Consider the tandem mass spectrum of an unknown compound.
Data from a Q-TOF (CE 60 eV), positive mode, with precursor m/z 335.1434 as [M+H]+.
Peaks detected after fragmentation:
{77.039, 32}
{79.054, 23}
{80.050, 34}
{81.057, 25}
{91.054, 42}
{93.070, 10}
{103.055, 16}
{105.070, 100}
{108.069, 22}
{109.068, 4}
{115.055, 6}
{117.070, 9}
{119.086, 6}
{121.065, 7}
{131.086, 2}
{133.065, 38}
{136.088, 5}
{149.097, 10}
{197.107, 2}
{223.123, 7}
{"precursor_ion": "C17H23N2O3S+", "fragments": "149.097 C10H13O+; 108.069 C6H8N2+; 105.070 C8H9+; 103.055 C8H7+; 93.070 C7H9+; 91.054 C7H7+; 80.050 C5H6N+; 77.039 C6H5+", "formula": "C17H22N2O3S", "smiles": "COc1cc(C)c(C(C)C)cc1S(=O)(=O)Nc1cccc(C)n1"}
